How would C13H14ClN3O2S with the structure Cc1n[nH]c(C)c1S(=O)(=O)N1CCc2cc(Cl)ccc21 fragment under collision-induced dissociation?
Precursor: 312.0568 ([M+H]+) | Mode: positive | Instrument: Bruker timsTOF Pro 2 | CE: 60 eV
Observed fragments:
81.046 = 13, 89.039 = 4, 90.047 = 4, 91.054 = 2, 95.061 = 73, 96.069 = 98, 116.050 = 4, 117.058 = 100,
125.016 = 5, 144.036 = 4, 152.027 = 94
